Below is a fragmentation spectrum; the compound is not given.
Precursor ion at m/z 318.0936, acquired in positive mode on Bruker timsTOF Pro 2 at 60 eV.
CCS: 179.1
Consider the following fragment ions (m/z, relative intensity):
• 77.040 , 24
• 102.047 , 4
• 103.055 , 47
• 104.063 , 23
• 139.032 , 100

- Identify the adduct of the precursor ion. [M+H]+
- Formula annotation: C14H20ClNO3S
- Propose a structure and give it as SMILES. S1(=O)(=O)CCC(O)(CNCc2ccc(Cl)cc2C)CC1
